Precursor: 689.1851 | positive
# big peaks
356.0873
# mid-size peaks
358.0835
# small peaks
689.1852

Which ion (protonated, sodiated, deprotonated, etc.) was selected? [2M+Na]+
Neutral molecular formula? C16H19N3OS2
MS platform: Bruker timsTOF Pro 2
CE: 20/40/60 eV combined
Collision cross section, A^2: 249.7
